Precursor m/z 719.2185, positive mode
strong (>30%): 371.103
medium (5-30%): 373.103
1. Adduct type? [2M+Na]+
2. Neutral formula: C17H20N2O4S
3. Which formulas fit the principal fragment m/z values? 371.103 C17H20N2NaO4S+
4. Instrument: Bruker timsTOF Pro 2
5. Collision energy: 40 eV
6. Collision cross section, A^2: 272.2
